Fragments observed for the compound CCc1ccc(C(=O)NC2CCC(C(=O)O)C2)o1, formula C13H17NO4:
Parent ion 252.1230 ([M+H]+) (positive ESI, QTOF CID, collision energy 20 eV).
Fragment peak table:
tall, over 30%: 123.045 [C7H7O2+]
medium, 5 to 30%: 140.072 [C7H10NO2+] 206.118 [C12H16NO2+] 234.113 [C13H16NO3+] 252.124 [C13H18NO4+]
CCS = 157.1
